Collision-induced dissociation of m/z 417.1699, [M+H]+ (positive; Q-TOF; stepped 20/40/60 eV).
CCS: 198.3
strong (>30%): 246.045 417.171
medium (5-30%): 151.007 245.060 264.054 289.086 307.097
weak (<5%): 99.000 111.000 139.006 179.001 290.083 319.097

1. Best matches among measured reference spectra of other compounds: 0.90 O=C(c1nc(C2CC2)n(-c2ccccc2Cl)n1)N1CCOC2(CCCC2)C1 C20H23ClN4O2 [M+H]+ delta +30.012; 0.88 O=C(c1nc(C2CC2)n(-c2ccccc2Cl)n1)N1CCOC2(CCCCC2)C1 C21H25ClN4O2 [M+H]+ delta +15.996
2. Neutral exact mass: 416.1615
3. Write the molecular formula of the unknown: C21H25ClN4O3
4. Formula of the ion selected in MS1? C21H26ClN4O3+
5. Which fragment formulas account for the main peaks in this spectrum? 246.045 C12H9ClN3O+, 111.000 C6H4Cl+
6. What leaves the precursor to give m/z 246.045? C9H17NO2
7. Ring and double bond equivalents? 11
8. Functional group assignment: amide, benzene ring, aryl chloride
9. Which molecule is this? 11-[1-(2-chlorophenyl)-5-cyclopropyl-1H-1,2,4-triazole-3-carbonyl]-3,8-dioxa-11-azaspiro[5.6]dodecane
10. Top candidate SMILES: O=C(c1nc(C2CC2)n(-c2ccccc2Cl)n1)N1CCOCC2(CCOCC2)C1
